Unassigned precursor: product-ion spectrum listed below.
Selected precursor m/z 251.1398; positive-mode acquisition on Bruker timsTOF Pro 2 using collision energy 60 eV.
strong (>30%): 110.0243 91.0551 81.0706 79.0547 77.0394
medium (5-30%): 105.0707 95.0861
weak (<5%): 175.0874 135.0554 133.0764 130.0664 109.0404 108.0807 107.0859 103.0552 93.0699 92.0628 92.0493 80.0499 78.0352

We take [M+H]+, so the intact neutral weighs 251.1398 - 1.0073 = 250.1325 Da.
9 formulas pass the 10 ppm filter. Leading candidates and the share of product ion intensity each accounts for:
C13H18N2O3 +3.1 ppm, 99%
C11H15FN6 -6.8 ppm, 75%
C7H19N6O2P +7.2 ppm, 40%
Since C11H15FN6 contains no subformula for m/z 110.0243, and C13H18N2O3 yields C5H4NO2+, the latter is preferred.
Best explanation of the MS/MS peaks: C13H18N2O3 (+3.1 ppm, RDBE 6).
Explaining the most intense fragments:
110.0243 C5H4NO2+, loss of C8H15NO
105.0707 C8H9+, loss of C5H10N2O3
95.0861 C7H11+, loss of C6H8N2O3
91.0551 C7H7+, loss of C6H12N2O3
81.0706 C6H9+, loss of C7H10N2O3
79.0547 C6H7+, loss of C7H12N2O3
77.0394 C6H5+, loss of C7H14N2O3
Which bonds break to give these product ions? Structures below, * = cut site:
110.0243 *C(=O)c1cc(C)on1
The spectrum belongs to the C13H18N2O3 compound Cc1cc(C(=O)NC2CCOC23CCCC3)no1.
